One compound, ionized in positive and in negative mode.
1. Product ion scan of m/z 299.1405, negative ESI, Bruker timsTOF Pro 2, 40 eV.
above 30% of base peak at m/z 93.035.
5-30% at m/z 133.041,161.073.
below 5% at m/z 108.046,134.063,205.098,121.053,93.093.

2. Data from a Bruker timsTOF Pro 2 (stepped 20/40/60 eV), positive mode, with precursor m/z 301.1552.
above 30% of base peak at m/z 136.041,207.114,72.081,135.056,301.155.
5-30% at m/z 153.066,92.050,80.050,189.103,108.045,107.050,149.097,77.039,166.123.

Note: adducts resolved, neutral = 300.1478 from 299.1405 as [M-H]-, 300.1479 from 301.1552 as [M+H]+.
{"formula": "C17H20N2O3", "fragments": "from the [M+H]+ precursor, 207.114 C11H15N2O2+; 153.066 C7H9N2O2+; 136.041 C7H6NO2+; 135.056 C7H7N2O+; 72.081 C4H10N+", "smiles": "Cc1cc(=O)c(C(=O)NC(C)C(C)Oc2ccccc2)c[nH]1", "name": "6-methyl-4-oxo-N-(3-phenoxybutan-2-yl)-1,4-dihydropyridine-3-carboxamide"}
